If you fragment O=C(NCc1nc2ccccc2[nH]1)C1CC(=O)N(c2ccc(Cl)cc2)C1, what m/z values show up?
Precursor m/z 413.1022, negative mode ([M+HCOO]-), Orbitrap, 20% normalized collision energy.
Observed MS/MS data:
228.0772, 100
240.0773, 97
367.0964, 32
98.0249, 2
